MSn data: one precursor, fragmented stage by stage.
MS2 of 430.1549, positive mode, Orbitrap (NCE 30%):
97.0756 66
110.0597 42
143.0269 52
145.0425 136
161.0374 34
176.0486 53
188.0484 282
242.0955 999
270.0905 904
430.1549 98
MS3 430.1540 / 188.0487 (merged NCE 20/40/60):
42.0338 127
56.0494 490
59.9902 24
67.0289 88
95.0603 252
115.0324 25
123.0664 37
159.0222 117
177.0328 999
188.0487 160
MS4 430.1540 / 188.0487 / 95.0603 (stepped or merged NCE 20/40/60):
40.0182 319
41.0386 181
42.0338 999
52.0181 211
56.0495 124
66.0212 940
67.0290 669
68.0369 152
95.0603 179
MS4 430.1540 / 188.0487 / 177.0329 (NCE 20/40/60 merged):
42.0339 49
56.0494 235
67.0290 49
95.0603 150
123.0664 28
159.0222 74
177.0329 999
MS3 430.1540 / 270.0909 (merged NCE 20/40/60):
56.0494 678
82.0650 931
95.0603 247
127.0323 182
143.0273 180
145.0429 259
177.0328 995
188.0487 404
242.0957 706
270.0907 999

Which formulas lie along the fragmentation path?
C20H24N5O4S+, minus C14H14N2O2 gives C6H10N3O2S+, minus CH3NO2S gives C5H7N2+
C20H24N5O4S+, minus C9H8N2O gives C11H16N3O3S+
1. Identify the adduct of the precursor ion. [M+H]+
2. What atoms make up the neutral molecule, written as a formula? C20H23N5O4S
3. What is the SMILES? CCn1cnc(S(=O)(=O)N2CCC(C(=O)Nc3cccc(-c4ccno4)c3)CC2)c1
4. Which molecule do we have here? 1-[(1-ETHYL-1H-IMIDAZOL-4-YL)SULFONYL]-N-[3-(1,2-OXAZOL-5-YL)PHENYL]PIPERIDINE-4-CARBOXAMIDE
